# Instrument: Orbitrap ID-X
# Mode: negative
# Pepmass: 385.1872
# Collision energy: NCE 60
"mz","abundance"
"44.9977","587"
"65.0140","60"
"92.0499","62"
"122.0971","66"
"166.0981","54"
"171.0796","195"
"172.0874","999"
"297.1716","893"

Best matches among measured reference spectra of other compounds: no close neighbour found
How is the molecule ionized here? [M+HCOO]-
Computed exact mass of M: 340.1899
Chemical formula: C19H24N4O2
IHD? 10
Elucidated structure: CC(=O)NC1(C(=O)Nc2cc(C)n(-c3ccccc3)n2)CCCCC1
